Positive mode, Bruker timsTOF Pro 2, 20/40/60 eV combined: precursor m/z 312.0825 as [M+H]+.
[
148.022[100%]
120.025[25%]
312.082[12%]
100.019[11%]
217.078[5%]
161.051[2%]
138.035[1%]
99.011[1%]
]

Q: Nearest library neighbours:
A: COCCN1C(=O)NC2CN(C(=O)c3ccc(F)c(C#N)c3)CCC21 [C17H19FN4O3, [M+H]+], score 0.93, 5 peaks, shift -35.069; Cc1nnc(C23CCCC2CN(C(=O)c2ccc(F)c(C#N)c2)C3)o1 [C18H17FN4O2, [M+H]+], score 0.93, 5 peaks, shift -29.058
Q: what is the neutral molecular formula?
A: C13H14FN3O3S
Q: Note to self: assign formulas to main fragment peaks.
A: 217.078 C12H10FN2O+; 120.025 C7H3FN+; 100.019 C7H2N+
Q: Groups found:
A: amide, nitrile, sulfonamide, benzene ring, pyrrolidine, aryl fluoride
Q: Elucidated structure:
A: CNS(=O)(=O)C1CCN(C(=O)c2ccc(F)c(C#N)c2)C1
